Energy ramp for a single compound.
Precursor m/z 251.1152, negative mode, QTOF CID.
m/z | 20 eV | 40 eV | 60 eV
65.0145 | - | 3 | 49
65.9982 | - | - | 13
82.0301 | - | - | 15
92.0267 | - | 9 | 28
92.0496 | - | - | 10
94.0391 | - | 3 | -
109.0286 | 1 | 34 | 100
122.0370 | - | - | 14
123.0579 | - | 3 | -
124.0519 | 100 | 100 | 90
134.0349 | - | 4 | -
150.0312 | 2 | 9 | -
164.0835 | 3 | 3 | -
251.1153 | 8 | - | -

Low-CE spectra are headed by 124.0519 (C5H6N3O-); high-CE spectra are headed by 109.0286 (C6H5O2-).
ADDUCT: [M-H]-
FRAGMENTS: 124.0519 C5H6N3O-, 122.0370 C5H4N3O-, 109.0286 C6H5O2-, 92.0267 C4H2N3-, 82.0301 C4H4NO-, 65.9982 C3NO-, 65.0145 C3HN2-
FORMULA: C11H16N4O3
SMILES: COc1nccc(NC(=O)N(CCO)C2CC2)n1
